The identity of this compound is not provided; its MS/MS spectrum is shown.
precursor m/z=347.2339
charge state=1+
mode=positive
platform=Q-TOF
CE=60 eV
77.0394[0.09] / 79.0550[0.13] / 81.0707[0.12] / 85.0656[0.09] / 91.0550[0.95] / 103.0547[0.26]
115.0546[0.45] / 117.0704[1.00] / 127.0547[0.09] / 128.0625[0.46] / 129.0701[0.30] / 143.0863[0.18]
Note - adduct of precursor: [M+H]+. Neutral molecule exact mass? 346.2256. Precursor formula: C20H31N2O3+. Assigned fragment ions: 128.0625 C10H8+, 117.0704 C9H9+, 91.0550 C7H7+. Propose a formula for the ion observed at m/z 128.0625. C10H8+. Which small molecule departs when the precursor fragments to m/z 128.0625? C10H23N2O3. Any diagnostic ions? 91.0550 = benzyl/tropylium, 77.0394 = phenyl. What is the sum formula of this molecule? C20H30N2O3. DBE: 7. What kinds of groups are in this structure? alcohol; urea; benzene ring. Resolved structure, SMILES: O=C(NC1CCOCC1)NC(c1ccccc1)C1(CO)CCCCC1. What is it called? 1-{[1-(hydroxymethyl)cyclohexyl](phenyl)methyl}-3-(oxan-4-yl)urea.
